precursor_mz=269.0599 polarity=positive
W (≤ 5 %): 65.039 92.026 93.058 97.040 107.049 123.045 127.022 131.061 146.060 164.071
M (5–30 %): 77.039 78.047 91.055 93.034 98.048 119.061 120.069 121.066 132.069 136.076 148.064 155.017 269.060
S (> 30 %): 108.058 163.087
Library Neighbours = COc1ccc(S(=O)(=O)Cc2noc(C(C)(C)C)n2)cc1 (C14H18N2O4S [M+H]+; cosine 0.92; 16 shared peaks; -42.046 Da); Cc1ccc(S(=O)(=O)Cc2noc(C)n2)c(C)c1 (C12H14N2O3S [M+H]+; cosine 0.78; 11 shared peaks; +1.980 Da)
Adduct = [M+H]+
Candidate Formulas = C11H9F5O2 (+1.3 ppm), C11H12N2O4S (+3.2 ppm), C10H15Cl2FN2O (-7.2 ppm), C17H7F3 (+9.8 ppm); 39 CHNOPSFCl formulas within 10 ppm
Formula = C11H12N2O4S
Smiles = C(c1noc(C)n1)S(=O)(=O)c1ccc(OC)cc1
Instrument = Bruker timsTOF Pro 2
Collision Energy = 20/40/60 eV combined
Ccs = 157.8
